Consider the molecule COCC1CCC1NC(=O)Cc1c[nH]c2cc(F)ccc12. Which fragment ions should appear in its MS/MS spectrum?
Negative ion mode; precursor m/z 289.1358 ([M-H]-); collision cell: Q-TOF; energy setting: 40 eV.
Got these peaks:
peak_list <- data.frame(productMz = c(126.035, 146.041, 148.057, 175.044, 217.078, 289.134),
  intensity = c(4.0, 78.0, 100.0, 5.1, 21.7, 2.6),
  assignment = c("C9H4N-", "C9H5FN-", "C9H7FN-", "C10H6FNO-", "C12H10FN2O-", "C16H18FN2O2-"))
